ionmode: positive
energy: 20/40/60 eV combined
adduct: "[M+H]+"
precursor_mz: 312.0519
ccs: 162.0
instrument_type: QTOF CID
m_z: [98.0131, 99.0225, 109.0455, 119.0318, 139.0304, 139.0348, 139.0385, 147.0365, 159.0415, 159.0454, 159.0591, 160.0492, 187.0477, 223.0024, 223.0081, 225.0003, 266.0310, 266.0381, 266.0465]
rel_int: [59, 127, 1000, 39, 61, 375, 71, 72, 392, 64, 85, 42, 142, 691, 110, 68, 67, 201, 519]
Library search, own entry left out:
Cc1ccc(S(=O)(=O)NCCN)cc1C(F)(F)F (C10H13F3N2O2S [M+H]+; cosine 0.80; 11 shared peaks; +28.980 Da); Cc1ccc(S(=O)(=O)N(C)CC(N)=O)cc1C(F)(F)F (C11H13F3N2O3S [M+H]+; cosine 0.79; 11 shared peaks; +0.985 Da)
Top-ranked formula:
C11H12F3NO4S
Fragment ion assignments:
266.0465 C10H11F3NO2S+; 223.0081 C10H7O4S+; 160.0492 C8H7F3+; 159.0415 C8H6F3+; 139.0348 C8H5F2+
Functional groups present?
carboxylic acid, sulfonamide, benzene ring, trifluoromethyl
Tentative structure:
CC(NS(=O)(=O)c1ccc(CC(F)(F)F)cc1)C(=O)O
